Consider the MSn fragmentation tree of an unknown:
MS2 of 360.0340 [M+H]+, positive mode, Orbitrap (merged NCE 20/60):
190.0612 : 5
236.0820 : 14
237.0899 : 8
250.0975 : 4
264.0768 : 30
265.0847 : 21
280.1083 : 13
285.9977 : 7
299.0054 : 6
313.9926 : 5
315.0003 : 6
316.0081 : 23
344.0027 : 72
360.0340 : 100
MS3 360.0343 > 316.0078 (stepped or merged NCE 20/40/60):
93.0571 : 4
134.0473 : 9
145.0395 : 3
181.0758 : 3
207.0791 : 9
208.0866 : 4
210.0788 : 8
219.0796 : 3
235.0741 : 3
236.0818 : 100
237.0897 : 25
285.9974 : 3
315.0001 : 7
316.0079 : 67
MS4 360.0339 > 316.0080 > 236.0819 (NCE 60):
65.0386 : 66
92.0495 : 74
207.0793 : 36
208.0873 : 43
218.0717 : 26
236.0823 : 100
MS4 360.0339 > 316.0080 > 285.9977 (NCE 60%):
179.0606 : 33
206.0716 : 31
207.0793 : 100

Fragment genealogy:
C16H15BrN3O2+ -(C2H4O)-> C14H11BrN3O+ -(BrH)-> C14H10N3O+
C16H15BrN3O2+ -(C2H4O)-> C14H11BrN3O+ -(CH2O)-> C13H9BrN3+
Q: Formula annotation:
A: C16H14BrN3O2
Q: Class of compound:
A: Organoheterocyclic compounds > Diazanaphthalenes > Benzodiazines
Q: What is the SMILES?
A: COc1cc2ncnc(Nc3cccc(Br)c3)c2cc1OC
